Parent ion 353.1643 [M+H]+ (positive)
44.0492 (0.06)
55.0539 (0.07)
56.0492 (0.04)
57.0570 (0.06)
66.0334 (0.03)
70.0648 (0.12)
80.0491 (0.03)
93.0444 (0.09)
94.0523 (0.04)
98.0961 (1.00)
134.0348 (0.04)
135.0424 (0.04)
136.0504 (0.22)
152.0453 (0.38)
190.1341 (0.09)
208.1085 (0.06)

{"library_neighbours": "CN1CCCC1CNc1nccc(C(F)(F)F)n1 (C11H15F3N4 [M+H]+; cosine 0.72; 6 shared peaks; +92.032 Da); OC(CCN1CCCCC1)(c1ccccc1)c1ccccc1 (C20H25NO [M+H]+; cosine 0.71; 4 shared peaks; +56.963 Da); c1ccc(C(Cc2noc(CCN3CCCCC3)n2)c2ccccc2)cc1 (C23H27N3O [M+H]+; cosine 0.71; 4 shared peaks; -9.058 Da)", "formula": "C16H24N4O3S", "fragments": "136.0504 C6H6N3O+, 134.0348 C6H4N3O+, 98.0961 C6H12N+, 70.0648 C4H8N+, 57.0570 C3H7N+, 56.0492 C3H6N+, 55.0539 C4H7+, 44.0492 C2H6N+", "smiles": "CCCCn1nc2ccc(S(=O)(=O)N3CCCCCC3)cn2c1=O", "name": "6-(AZEPANE-1-SULFONYL)-2-BUTYL-2H,3H-[1,2,4]TRIAZOLO[4,3-A]PYRIDIN-3-ONE", "instrument": "Orbitrap ID-X", "collision_energy": "NCE 60%"}
